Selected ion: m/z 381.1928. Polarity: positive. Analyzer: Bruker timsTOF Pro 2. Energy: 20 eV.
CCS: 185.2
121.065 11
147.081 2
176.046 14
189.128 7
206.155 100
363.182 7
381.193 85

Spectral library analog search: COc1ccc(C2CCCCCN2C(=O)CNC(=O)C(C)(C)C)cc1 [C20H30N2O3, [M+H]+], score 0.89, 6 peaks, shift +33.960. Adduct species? [M+H]+. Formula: C21H24N4O3. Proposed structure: COc1ccc(C2CCCCCN2C(=O)c2cnc3c(cnn3C)c2O)cc1. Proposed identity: 5-[2-(4-methoxyphenyl)azepane-1-carbonyl]-1-methyl-1H-pyrazolo[3,4-b]pyridin-4-ol.
